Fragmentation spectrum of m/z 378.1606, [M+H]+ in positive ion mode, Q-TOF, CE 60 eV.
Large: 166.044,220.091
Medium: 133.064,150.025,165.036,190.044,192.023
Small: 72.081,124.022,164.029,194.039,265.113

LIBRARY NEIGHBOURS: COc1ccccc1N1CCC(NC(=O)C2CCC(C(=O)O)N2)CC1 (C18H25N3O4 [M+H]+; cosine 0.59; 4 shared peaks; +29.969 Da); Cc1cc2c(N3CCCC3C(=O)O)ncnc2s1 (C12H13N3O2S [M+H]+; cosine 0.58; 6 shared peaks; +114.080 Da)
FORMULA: C17H23N5O3S
SMILES: CCCC(=O)Nc1nc2ccc(NC(=O)C(CCC)NC(N)=O)cc2s1
